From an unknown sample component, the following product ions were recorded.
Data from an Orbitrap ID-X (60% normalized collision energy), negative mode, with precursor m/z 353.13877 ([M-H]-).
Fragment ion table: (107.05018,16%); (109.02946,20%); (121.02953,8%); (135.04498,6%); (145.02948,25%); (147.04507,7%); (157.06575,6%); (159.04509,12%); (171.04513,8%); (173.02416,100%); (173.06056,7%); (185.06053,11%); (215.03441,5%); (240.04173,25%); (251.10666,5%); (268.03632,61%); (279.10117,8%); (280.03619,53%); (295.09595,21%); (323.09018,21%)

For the [M-H]- case the neutral comes to 353.13877 + 1.0073 = 354.1460 Da.
Mass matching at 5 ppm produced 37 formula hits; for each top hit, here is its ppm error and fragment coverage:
C16H23ClN4O3 +0.5 ppm, 94%
C9H23ClN10OS -1.4 ppm, 91%
C21H22O5 -1.9 ppm, 95%
C11H24Cl2N8O +2.9 ppm, 97%
Candidate C21H22O5 preferred (-1.9 ppm, RDBE 11); candidates such as C11H24Cl2N8O achieve the same coverage only with more heteroatom kinds.
Peak-by-peak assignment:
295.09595 C18H15O4-, loss of C3H6O
268.03632 C15H8O5-, loss of C6H13
240.04173 C14H8O4-, loss of C7H13O
173.02416 C10H5O3-, loss of C11H16O2
145.02948 C9H5O2-, loss of C12H16O3
Solution: Gancaonin I (C21H22O5), SMILES COc1cc2oc(-c3ccc(O)cc3O)cc2c(OC)c1CC=C(C)C.
Natural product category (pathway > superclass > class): Shikimates and Phenylpropanoids / Isoflavonoids
